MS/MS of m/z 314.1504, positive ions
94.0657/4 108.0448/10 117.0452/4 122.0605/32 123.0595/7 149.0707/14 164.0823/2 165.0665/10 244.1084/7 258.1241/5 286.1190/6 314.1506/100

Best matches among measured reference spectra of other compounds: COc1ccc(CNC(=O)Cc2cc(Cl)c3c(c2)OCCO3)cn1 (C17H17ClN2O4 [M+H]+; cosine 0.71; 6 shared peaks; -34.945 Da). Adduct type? [M+H]+. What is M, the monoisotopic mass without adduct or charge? 313.1426. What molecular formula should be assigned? C17H19N3O3. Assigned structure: COc1ccc(Cc2noc(C34CC3COC43CCC3)n2)cn1. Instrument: Bruker timsTOF Pro 2. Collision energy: stepped 20/40/60 eV. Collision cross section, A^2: 181.3.
